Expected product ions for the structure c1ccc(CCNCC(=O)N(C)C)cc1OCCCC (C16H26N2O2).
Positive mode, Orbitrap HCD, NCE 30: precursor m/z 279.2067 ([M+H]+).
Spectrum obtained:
strong (>30%): 206.154 121.065
medium (5-30%): 279.207 177.128 115.087 46.065
weak (<5%): 150.092 133.065 103.087 58.065 57.070
